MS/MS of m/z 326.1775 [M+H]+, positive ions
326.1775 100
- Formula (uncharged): C18H20FN5
- Instrument: Orbitrap ID-X
- Collision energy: 20% (normalized)
